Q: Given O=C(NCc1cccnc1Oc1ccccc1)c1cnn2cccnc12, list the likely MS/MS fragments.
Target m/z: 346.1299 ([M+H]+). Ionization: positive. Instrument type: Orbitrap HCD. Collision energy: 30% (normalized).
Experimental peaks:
146.035 (rel. 50); 156.081 (rel. 3); 164.045 (rel. 29); 184.075 (rel. 100)
